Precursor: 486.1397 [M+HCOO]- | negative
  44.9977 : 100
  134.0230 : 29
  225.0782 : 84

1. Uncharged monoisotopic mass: 441.1413
2. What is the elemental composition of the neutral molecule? C22H18F3N5O2
3. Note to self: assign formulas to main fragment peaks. 225.0782 C12H9N4O-
4. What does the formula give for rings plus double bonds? 15
5. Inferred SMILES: O=C(NCCn1ncc2c(=O)n(Cc3ccccc3)cnc21)c1ccccc1C(F)(F)F
6. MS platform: Orbitrap ID-X
7. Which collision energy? NCE 60%
